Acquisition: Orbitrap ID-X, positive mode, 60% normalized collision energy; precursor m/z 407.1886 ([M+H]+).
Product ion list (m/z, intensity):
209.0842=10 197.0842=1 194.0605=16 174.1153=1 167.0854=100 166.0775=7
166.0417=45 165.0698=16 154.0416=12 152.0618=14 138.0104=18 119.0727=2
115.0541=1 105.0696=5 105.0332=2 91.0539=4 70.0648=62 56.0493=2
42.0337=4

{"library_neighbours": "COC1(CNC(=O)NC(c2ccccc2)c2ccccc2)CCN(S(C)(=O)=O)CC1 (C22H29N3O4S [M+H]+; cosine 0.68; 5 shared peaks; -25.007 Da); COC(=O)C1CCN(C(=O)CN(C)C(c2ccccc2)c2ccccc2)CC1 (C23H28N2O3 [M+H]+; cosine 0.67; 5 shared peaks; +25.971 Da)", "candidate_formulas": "C25H27ClN2O (+0.3 ppm), C23H23FN4O2 (+2.0 ppm), C23H32ClO2P (-3.7 ppm), C13H31ClN4O8 (-4.2 ppm), C14H29ClF2N4O5 (+4.6 ppm); 63 CHNOPSFCl formulas within 5 ppm", "formula": "C25H27ClN2O", "fragments": "167.0854 C13H11+, 166.0417 C9H9ClN+, 165.0698 C13H9+, 138.0104 C7H5ClN+, 70.0648 C4H8N+", "smiles": "OC(CN1CCN(c2cccc(Cl)c2)CC1)C(c1ccccc1)c1ccccc1"}
